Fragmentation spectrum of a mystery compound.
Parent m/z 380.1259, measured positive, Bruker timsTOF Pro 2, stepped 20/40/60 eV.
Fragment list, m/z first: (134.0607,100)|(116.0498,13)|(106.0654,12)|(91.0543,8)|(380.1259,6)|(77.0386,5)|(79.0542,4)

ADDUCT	[M+H]+
FORMULA	C15H20F3N3O3S
SMILES	CNc1ccccc1C(=O)N1CC(C(F)(F)F)C(S(=O)(=O)N(C)C)C1
